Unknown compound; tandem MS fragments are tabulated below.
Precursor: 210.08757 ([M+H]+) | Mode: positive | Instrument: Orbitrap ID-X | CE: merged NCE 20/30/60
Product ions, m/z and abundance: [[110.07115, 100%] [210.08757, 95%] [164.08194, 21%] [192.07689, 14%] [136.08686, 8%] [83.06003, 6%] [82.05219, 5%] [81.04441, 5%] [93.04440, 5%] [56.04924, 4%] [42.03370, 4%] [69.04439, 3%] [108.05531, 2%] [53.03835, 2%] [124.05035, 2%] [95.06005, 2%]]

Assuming [M+H]+, subtracting the adduct gives 210.08757 - 1.0073 = 209.0803 Da for the neutral.
Accurate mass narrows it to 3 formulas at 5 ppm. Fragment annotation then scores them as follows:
C9H11N3O3 +1.2 ppm, 94%
C7H13F2N3S +2.2 ppm, 66%
C6H12FN3O4 -4.3 ppm, 7%
Discriminating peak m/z 164.08194: C9H11N3O3 explains as C8H10N3O+; C7H13F2N3S has no candidate.
Given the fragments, C9H11N3O3 is the most plausible formula (+1.2 ppm; RDBE 6).
Interpretation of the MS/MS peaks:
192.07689 C9H10N3O2+, loss of water (H2O)
164.08194 C8H10N3O+, loss of formic acid (or H2O + CO) (CH2O2)
136.08686 C7H10N3+, loss of C2H2O3
110.07115 C5H8N3+, loss of C4H4O3
93.04440 C5H5N2+, loss of C4H7NO3
83.06003 C4H7N2+, loss of C5H5NO3
82.05219 C4H6N2+, loss of C5H6NO3
81.04441 C4H5N2+, loss of C5H7NO3
56.04924 C3H6N+, loss of C6H6N2O3
Observed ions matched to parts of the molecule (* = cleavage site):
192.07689 *C(=O)C1CC(=O)N(c2ccn(C)n2)C1
164.08194 *C1CC(=O)N(c2ccn(C)n2)C1
110.07115 *CN(*)c1ccn(C)n1
83.06003 *c1ccn(C)n1
Answer: C9H11N3O3, Cn1ccc(N2CC(C(=O)O)CC2=O)n1
